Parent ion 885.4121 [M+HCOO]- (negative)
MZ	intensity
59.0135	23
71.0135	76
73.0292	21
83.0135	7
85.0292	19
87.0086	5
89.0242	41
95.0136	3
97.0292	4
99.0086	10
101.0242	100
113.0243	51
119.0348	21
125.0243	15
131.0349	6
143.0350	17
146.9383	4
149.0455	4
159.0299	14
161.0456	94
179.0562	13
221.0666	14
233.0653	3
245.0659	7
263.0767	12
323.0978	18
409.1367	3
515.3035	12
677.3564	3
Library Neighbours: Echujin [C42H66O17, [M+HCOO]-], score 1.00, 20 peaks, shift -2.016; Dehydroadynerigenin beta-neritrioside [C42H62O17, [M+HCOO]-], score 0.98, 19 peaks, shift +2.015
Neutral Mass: 840.4144
Formula: C42H64O17
Fragments: 161.0456 C6H9O5-, 101.0242 C4H5O3-, 71.0135 C3H3O2-
Class: Lipids and lipid-like molecules > Steroids and steroid derivatives > Steroidal glycosides
Groups: lactone, alcohol, methoxy, glycoside, steroid-type tetracycle
Smiles: COC1CC(OC2CCC3(C)C(=CCC4C3CCC3(C)C(C5=CC(=O)OC5)CCC43O)C2)OC(C)C1OC1OC(COC2OC(CO)C(O)C(O)C2O)C(O)C(O)C1O
Instrument: Orbitrap ID-X
Collision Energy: NCE 30
